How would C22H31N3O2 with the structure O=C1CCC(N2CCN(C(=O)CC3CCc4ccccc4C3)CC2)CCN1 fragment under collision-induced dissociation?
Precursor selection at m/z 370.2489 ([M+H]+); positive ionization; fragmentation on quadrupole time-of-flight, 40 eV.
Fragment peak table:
#ProductMz	Intensity	ion
87.0926	18	C4H11N2+
94.0650	4	C6H8N+
111.0926	3	C6H11N2+
112.0767	91	C6H10NO+
127.0562	3	C10H7+
129.0709	100	C10H9+
138.0897	3	C8H12NO+
145.1015	2	C11H13+
155.1182	7	C8H15N2O+
169.1338	18	C9H17N2O+
198.1606	75	C10H20N3O+
242.1521	5
260.1854	2
